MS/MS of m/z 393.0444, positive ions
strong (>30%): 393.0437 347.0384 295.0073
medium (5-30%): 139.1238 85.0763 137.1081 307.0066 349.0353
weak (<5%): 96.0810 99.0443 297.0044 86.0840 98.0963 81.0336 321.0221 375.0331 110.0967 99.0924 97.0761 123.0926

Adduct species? [M+H]+
Formula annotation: C15H18Cl2N2O4S
What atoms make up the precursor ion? C15H19Cl2N2O4S+
Annotated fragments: 347.0384 C14H17Cl2N2O2S+, 295.0073 C10H13Cl2N2O2S+, 139.1238 C8H15N2+, 137.1081 C8H13N2+, 85.0763 C4H9N2+
Which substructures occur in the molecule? carboxylic acid, tertiary amine, sulfonamide, benzene ring, piperazine, aryl chloride
Any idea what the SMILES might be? O=C(O)C(C1CC1)N1CCN(S(=O)(=O)c2ccc(Cl)c(Cl)c2)CC1
Instrument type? Bruker timsTOF Pro 2
Collision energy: stepped 20/40/60 eV
CCS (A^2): 190.2
